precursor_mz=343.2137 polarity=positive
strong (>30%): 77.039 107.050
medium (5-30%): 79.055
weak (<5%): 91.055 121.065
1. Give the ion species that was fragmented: [M+H]+
2. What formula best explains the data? C19H26N4O2
3. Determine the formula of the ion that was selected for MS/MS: C19H27N4O2+
4. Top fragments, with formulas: 107.050 C7H7O+; 79.055 C6H7+; 77.039 C6H5+
5. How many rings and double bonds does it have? 9
6. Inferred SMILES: OC1(Cn2ccnn2)CCN(Cc2ccccc2OC2CCCC2)C1
7. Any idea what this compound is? 1-{[2-(cyclopentyloxy)phenyl]methyl}-3-[(1H-1,2,3-triazol-1-yl)methyl]pyrrolidin-3-ol
8. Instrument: Bruker timsTOF Pro 2
9. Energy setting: 60 eV
10. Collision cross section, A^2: 179.4
